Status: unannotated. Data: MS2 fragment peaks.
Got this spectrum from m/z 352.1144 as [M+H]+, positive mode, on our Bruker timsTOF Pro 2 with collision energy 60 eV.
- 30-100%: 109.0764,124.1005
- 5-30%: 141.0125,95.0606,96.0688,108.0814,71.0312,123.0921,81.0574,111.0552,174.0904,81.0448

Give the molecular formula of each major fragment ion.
124.1005 C7H12N2+; 109.0764 C6H9N2+; 95.0606 C5H7N2+
Proposed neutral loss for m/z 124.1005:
C6H8F2NO4S
State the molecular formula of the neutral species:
C13H19F2N3O4S
Molecular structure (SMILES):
CCn1nc(C)c(S(=O)(=O)N2CCC(C(=O)O)C(F)(F)C2)c1C
